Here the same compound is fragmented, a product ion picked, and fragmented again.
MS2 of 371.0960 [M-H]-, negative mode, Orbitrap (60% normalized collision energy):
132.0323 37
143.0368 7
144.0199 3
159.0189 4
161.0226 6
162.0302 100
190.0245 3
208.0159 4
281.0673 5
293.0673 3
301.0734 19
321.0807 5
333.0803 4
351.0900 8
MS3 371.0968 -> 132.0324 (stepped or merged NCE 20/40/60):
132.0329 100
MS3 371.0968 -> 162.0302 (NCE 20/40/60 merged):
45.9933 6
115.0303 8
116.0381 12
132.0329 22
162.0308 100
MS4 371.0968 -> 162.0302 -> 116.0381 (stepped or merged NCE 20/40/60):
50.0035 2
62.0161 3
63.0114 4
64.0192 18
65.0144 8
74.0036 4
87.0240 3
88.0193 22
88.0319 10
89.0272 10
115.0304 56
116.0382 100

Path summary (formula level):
C15H14F3N4O4- -(C8H10F3N2O3)-> C7H4N2O-
C15H14F3N4O4- -(C8H10F3NO2)-> C7H4N3O2- -(NO2)-> C7H4N2-
FORMULA	C15H15F3N4O4
SMILES	c1c([N+](=O)[O-])ccc2[nH]nc(C(=O)N3CCC(C(F)(F)F)C(CO)C3)c12
